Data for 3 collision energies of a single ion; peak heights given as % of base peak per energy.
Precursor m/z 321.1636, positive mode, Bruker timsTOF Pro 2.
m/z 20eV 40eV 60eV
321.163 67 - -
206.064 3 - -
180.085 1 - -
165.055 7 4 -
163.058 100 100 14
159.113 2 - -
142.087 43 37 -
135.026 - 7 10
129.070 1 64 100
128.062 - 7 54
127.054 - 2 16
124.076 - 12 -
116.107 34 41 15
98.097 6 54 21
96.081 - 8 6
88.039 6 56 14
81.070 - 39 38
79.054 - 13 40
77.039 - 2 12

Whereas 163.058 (C10H11S+) is the most intense fragment under gentle conditions, 129.070 (C10H9+) prevails under harsh ones.
1. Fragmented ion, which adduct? [M+H]+
2. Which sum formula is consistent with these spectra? C17H24N2O2S
3. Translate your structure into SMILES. C1Cc2ccccc2C(CNC(=O)N2CCCC(CO)C2)S1
